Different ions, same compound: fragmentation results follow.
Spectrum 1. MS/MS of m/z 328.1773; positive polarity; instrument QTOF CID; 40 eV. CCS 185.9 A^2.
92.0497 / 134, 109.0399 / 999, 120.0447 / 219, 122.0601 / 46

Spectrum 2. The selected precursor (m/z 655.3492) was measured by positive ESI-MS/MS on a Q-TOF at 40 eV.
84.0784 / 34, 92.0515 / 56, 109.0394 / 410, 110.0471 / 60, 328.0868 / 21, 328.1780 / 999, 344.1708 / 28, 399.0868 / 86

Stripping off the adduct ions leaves 327.1700 from 328.1773 as [M+H]+, 327.1710 from 655.3492 as [2M+H]+.
{"formula": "C17H21N5O2", "fragments": "from the [M+H]+ precursor, 122.0601 C7H8NO+; 120.0447 C7H6NO+; 109.0399 C5H5N2O+; 92.0497 C6H6N+", "smiles": "Cc1ccc(C(=O)N2CCC(NC(=O)c3cnn(C)c3)CC2)cn1"}
